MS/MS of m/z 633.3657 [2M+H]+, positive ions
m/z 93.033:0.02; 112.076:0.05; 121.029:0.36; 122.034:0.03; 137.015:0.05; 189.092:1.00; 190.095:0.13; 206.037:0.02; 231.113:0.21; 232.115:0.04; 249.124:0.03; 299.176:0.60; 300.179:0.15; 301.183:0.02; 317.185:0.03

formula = C18H24N2O3
smiles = O=C1CCCC(CNC(=O)c2cccc(OC3CCCC3)c2)N1
instrument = Bruker timsTOF Pro 2
collision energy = 60 eV
ccs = 249.3
